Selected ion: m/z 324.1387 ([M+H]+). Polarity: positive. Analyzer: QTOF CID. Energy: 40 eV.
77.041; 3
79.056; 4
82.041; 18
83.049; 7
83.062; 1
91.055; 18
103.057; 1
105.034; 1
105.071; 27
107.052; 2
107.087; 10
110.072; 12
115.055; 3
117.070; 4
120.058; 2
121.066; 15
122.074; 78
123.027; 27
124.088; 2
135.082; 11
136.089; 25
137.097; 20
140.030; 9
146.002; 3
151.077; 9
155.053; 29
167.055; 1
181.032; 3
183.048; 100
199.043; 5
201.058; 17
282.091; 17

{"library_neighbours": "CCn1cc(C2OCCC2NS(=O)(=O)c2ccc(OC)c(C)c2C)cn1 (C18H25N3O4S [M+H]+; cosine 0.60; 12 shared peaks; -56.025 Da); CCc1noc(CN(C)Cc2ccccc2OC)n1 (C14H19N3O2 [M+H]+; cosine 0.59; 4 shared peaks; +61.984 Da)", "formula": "C15H21N3O3S", "precursor_ion": "C15H22N3O3S+", "fragments": "183.048 C9H11O2S+; 155.053 C8H11OS+; 137.097 C9H13O+; 123.027 C7H7S+; 105.071 C8H9+", "groups": "methoxy; sulfonamide; benzene ring; pyrazole", "smiles": "COc1ccc(S(=O)(=O)Nc2cnn(C(C)C)c2)c(C)c1C", "name": "4-methoxy-2,3-dimethyl-N-[1-(propan-2-yl)-1H-pyrazol-4-yl]benzene-1-sulfonamide"}
